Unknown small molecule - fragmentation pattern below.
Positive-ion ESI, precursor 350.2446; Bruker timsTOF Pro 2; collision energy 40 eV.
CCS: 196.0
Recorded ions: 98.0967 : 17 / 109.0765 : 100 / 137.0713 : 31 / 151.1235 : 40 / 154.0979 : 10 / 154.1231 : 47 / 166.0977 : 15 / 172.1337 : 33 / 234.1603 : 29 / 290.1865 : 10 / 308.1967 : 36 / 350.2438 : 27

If [M+H]+ is correct, the neutral compound is 350.2446 - 1.0073 = 349.2373 Da.
Note: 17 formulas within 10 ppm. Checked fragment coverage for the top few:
C19H31N3O3 +2.2 ppm, 90%
C13H32N7O2P +5.2 ppm, 80%
C12H28FN9O2 +6.7 ppm, 88%
C17H30F3N3O +9.2 ppm, 61%
C15H27N9O +9.9 ppm, 81%
Candidate C19H31N3O3 preferred (+2.2 ppm, RDBE 6); candidates such as C12H28FN9O2 achieve the same coverage only with more heteroatom kinds.
The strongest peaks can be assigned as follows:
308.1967 C16H26N3O3+, loss of propene (C3H6)
172.1337 C9H18NO2+, loss of C10H14N2O
154.1231 C9H16NO+, loss of C10H16N2O2
151.1235 C9H15N2+, loss of C10H17NO3
109.0765 C6H9N2+, loss of C13H23NO3
Bond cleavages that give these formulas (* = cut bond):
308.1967 *n1nc(C)c(CC(=O)N2CCC3(CC2)CC(O)CCO3)c1C
172.1337 *N1CCC2(CC1)CC(O)CCO2
154.1231 *C1CCOC2(CCN(*)CC2)C1
151.1235 *Cc1c(C)nn(C(C)C)c1C
All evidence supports C19H31N3O3 with the connectivity Cc1nn(C(C)C)c(C)c1CC(=O)N1CCC2(CC1)CC(O)CCO2.
